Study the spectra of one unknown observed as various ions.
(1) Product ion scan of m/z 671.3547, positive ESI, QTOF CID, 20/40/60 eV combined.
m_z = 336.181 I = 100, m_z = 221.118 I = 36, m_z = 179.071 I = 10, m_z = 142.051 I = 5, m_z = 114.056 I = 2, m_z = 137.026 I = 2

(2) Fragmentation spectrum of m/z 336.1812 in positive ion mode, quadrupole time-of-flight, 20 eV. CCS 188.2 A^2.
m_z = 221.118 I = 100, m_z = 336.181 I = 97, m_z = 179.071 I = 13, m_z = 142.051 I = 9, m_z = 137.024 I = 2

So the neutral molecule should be 335.1737 from 671.3547 as [2M+H]+; 335.1739 from 336.1812 as [M+H]+.
{"formula": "C18H25NO5", "fragments": "from the [M+H]+ precursor, 221.118 C13H17O3+; 179.071 C10H11O3+; 142.051 C6H8NO3+", "smiles": "CCCOc1ccc(C(=O)N2CCC(C(=O)O)C2)cc1OCCC"}
